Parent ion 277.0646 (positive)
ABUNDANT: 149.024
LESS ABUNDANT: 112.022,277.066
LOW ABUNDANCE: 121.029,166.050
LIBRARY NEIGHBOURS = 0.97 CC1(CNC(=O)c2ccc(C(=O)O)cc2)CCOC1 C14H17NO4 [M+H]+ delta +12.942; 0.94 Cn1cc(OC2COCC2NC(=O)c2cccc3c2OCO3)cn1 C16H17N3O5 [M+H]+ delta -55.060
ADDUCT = [M+H]+
NEUTRAL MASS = 276.0569
FORMULA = C13H12N2O3S
RDBE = 9
SMILES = n1ccsc1C(C)NC(=O)c1ccc2c(c1)OCO2
INSTRUMENT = Bruker timsTOF Pro 2
COLLISION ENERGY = 20 eV
CCS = 160.5
